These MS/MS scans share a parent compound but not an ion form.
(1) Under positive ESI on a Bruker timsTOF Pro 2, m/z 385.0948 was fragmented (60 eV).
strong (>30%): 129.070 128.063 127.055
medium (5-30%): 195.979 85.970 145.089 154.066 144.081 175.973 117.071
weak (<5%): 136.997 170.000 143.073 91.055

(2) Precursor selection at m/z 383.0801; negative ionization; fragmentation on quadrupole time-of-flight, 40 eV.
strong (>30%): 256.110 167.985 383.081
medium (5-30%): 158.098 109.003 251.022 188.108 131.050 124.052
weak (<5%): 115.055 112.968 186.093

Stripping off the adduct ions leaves 384.0875 from 385.0948 as [M+H]+; 384.0874 from 383.0801 as [M-H]-.
Question: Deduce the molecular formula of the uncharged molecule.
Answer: C16H15F3N4O2S
Question: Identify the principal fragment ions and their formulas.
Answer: from the [M+H]+ precursor, 195.979 C4HF3N3OS+; 175.973 C4F2N3OS+; 154.066 C11H8N+; 144.081 C10H10N+; 136.997 C3H3F2N2S+
Question: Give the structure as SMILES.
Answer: O=C(Nc1nnc(C(F)(F)F)s1)N1CCOC2(CCc3ccccc32)C1
